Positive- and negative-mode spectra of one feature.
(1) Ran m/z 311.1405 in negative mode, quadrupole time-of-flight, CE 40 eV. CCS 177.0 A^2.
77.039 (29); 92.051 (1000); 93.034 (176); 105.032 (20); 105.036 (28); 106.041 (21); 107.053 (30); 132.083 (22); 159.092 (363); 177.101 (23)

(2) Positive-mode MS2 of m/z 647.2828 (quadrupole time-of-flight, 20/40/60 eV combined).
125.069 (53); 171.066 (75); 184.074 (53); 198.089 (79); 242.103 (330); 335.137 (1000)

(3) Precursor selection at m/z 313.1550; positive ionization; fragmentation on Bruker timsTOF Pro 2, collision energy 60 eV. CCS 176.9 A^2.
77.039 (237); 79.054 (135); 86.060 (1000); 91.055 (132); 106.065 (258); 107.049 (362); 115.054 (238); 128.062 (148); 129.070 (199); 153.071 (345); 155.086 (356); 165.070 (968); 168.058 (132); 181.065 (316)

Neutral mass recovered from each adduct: 312.1478 from 311.1405 as [M-H]-, 312.1468 from 647.2828 as [2M+Na]+, 312.1477 from 313.1550 as [M+H]+.
Question: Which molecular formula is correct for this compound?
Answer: C18H20N2O3
Question: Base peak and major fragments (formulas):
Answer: from the [2M+Na]+ precursor, 335.137 C18H20N2NaO3+, 198.089 C11H13NNaO+, 184.074 C10H11NNaO+, 125.069 C4H10N2NaO+
Question: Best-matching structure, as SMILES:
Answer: NC(=O)CCCNC(=O)C(Oc1ccccc1)c1ccccc1
